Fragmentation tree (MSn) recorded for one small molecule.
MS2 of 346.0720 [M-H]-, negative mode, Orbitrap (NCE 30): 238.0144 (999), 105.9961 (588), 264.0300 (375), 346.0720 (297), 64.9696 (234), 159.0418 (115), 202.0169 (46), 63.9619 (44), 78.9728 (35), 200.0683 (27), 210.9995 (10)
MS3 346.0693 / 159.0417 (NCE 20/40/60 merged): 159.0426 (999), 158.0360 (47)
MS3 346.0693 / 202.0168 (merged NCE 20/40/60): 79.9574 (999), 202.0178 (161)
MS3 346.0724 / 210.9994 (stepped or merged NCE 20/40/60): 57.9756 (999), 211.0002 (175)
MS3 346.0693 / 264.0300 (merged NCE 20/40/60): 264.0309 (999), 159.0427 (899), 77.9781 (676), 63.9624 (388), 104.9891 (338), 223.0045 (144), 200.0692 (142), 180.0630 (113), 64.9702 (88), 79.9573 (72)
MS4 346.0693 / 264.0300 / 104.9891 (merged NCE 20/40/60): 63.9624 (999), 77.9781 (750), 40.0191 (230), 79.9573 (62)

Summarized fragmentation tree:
C15H15F3NO3S-, minus C7H9NO3S gives C8H6F3-
C15H15F3NO3S-, minus C2H7FO2 gives C13H8F2NOS-
Empirical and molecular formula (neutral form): C15H16F3NO3S. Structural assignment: CC(Cc1ccco1)NS(=O)(=O)Cc1ccc(C(F)(F)F)cc1.
